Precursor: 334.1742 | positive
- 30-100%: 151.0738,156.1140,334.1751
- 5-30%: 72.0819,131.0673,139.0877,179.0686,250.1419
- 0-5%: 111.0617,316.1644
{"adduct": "[M+H]+", "candidate_formulas": "C17H26ClF2NO (-0.5 ppm), C15H22F3N3O2 (+1.5 ppm), C18H24FN3S (-1.7 ppm), C11H24N7O3P (-2.7 ppm); 34 CHNOPSFCl formulas within 10 ppm", "formula": "C15H22F3N3O2", "smiles": "Cc1noc(C(NC(=O)C2CCCC(C(F)(F)F)C2)C(C)C)n1", "name": "N-[2-methyl-1-(3-methyl-1,2,4-oxadiazol-5-yl)propyl]-3-(trifluoromethyl)cyclohexane-1-carboxamide", "instrument": "Bruker timsTOF Pro 2", "collision_energy": "20 eV", "ccs": "176.1"}
